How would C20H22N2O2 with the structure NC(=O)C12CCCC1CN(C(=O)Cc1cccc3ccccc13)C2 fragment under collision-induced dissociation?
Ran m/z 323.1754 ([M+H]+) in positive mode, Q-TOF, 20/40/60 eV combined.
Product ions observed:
141.0704	100	C11H9+
323.1763	88	C20H23N2O2+
110.0969	79	C7H12N+
278.1548	46	C19H20NO+
155.1184	21	C8H15N2O+
115.0547	16
138.0919	11	C8H12NO+
81.0702	7	C6H9+
